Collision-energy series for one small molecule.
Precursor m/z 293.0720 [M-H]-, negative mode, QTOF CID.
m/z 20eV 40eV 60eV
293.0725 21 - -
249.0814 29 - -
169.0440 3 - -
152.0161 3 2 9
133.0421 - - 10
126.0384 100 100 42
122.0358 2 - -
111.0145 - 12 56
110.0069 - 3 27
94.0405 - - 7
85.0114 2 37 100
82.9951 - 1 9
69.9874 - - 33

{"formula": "C12H14N4O3S", "smiles": "Cc1nc(CC(=O)Nc2ccn(CC(=O)O)n2)c(C)s1"}
